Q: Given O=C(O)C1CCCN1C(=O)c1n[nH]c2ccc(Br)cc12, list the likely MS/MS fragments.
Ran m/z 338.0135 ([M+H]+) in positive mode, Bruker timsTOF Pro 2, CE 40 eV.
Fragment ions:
ABUNDANT, >30%	222.951 [C8H4BrN2O+]
LESS ABUNDANT, 5-30%	70.066 [C4H8N+], 194.957 [C7H4BrN2+]
LOW ABUNDANCE, <5%	116.037 [C7H4N2+], 166.951, 167.946
